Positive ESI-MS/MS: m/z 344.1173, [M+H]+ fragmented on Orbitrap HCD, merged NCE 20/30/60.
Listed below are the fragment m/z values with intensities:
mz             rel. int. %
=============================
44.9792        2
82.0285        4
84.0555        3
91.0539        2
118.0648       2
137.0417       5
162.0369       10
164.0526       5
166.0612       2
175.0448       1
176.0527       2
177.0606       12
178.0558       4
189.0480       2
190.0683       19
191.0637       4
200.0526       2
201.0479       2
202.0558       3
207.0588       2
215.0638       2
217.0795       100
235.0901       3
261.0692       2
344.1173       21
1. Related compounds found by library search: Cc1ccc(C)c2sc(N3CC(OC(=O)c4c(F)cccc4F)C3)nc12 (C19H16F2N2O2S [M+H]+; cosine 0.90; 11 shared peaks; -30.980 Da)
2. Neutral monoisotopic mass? 343.1103
3. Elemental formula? C16H17N5O2S
4. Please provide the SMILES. Cc1ccc(C)c2sc(N3CC(OC(=O)c4cn(C)nn4)C3)nc12
